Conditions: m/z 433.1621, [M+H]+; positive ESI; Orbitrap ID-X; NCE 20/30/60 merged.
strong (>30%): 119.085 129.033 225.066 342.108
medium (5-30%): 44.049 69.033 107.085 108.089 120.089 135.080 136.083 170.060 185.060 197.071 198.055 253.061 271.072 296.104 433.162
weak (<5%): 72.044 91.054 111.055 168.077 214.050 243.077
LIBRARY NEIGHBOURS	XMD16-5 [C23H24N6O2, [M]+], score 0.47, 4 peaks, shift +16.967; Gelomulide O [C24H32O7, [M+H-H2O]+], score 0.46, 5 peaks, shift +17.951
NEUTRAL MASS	432.1546
FORMULA	C22H20N6O4
FRAGMENTS	225.066 C13H9N2O2+; 129.033 C9H5O+; 44.049 C2H6N+
CLASS	Ethers
SMILES	Cc1cnc(NC(=O)c2cc(Oc3cnc(C(=O)N(C)C)nc3)c3cc(C)oc3c2)cn1
